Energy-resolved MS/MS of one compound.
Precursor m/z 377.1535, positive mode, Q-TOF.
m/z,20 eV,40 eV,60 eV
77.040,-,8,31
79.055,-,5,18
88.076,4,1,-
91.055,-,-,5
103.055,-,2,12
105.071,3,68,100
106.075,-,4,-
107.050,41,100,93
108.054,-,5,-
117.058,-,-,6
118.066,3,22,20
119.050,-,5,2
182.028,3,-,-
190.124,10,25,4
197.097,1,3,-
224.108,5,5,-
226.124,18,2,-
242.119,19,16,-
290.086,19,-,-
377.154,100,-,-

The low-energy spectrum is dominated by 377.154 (C19H25N2O4S+), the high-energy spectrum by 105.071 (C8H9+).
Question: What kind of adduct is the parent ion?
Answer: [M+H]+
Question: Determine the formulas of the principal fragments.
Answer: 290.086 C15H16NO3S+; 226.124 C15H16NO+; 118.066 C8H8N+; 107.050 C7H7O+; 105.071 C8H9+; 103.055 C8H7+; 79.055 C6H7+; 77.040 C6H5+
Question: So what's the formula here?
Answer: C19H24N2O4S
Question: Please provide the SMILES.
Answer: O=S(=O)(Cc1ccccc1CNCc1cccc(O)c1)N1CCOCC1
